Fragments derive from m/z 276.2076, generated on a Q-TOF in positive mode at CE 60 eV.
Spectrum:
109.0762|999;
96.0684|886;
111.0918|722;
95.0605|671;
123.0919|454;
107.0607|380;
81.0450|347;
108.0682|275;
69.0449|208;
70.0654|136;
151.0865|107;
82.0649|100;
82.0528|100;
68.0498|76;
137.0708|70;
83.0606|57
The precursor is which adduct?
[M+H]+
Theoretical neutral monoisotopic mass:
275.1998
Molecular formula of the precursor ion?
C16H26N3O+
Assigned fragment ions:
123.0919 C7H11N2+; 111.0918 C6H11N2+; 109.0762 C6H9N2+; 108.0682 C6H8N2+; 107.0607 C6H7N2+; 96.0684 C5H8N2+; 95.0605 C5H7N2+; 81.0450 C4H5N2+
Annotate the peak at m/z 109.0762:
C6H9N2+
For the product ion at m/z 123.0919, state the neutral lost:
C9H15NO
What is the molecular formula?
C16H25N3O
Rings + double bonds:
6
Which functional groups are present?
amide; imidazole
Structural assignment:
C1CCCC1N(C(=O)Cn1ccnc1C(C)C)C1CC1
